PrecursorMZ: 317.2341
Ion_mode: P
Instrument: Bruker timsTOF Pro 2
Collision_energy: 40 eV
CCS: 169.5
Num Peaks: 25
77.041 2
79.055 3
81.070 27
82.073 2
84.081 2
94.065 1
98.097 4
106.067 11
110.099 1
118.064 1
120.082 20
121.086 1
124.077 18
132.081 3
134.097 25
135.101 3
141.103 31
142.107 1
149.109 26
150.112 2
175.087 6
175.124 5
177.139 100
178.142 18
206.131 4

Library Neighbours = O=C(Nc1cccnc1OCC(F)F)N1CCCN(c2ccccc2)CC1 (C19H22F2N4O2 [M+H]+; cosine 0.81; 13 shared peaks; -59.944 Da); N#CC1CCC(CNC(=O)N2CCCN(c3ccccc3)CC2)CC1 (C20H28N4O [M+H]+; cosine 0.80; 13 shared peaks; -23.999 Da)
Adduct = [M+H]+
Neutral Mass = 316.2263
Candidate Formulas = C18H28N4O (+1.6 ppm), C17H32O5 (+5.8 ppm), C11H25FN10 (+6.5 ppm), C15H32N4OS (-9.0 ppm); 10 CHNOPSFCl formulas within 10 ppm
Formula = C18H28N4O
Fragments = 177.139 C11H17N2+; 141.103 C7H13N2O+; 81.070 C6H9+
Smiles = NCC1CCC(NC(=O)N2CCCN(c3ccccc3)CC2)C1
